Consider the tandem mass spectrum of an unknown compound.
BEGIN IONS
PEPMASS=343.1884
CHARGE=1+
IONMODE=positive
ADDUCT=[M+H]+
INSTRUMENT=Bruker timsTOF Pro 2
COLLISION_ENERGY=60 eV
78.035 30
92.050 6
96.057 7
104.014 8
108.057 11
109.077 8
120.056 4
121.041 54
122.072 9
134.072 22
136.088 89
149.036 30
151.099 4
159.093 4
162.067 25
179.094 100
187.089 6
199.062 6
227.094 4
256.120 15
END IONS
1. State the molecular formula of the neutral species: C17H22N6O2
2. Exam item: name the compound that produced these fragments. 5-{3-[4-(propan-2-yl)-4H-1,2,4-triazol-3-yl]piperidine-1-carbonyl}pyridine-2-carboxamide
3. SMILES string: CC(C)n1cnnc1C1CCCN(C(=O)c2ccc(C(N)=O)nc2)C1
